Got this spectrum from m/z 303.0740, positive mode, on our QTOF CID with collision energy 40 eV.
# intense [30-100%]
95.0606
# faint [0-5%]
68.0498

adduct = [M+H]+
formula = C14H14N4S2
fragments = 95.0606 C5H7N2+
groups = thioether, thiophene, imidazole, pyrimidine
smiles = Cn1cnc(CSc2ncnc3sc4c(c23)CCC4)c1
